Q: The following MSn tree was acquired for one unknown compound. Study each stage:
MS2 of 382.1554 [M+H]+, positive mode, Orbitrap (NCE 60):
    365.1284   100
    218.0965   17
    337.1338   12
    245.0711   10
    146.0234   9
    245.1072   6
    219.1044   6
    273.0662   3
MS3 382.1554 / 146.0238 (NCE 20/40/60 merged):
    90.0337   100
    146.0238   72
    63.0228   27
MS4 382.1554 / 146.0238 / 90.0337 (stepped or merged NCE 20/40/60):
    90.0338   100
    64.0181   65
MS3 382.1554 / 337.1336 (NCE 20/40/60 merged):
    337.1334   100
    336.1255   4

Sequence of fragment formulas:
C24H20N3O2+, minus C16H16N2 gives C8H4NO2+, minus C2O2 gives C6H4N+
C24H20N3O2+, minus CH3NO gives C23H17N2O+
Formula	C24H19N3O2
Smiles	Cc1ccc(-c2cc(C(=O)Nc3ccccc3C(N)=O)c3ccccc3n2)cc1
